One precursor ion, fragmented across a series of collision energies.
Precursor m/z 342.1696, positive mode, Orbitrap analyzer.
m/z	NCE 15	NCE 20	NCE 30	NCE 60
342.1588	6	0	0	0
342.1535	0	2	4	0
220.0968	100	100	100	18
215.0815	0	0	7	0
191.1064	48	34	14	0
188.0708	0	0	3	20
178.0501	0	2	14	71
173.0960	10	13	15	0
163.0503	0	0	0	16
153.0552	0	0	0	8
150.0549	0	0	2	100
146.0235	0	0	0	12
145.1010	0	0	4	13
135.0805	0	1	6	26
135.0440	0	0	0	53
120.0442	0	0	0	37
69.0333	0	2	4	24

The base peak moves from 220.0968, C12H14NO3+, at the lowest energy to 150.0549, C8H8NO2+, at the highest.
{"adduct": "[M+H]+", "fragments": "220.0968 C12H14NO3+, 191.1064 C12H15O2+, 188.0708 C11H10NO2+, 178.0501 C9H8NO3+, 173.0960 C12H13O+, 150.0549 C8H8NO2+, 146.0235 C8H4NO2+, 145.1010 C11H13+", "formula": "C20H23NO4", "smiles": "COC(=O)c1cccc(NC(=O)CCCOc2ccc(C)cc2C)c1"}
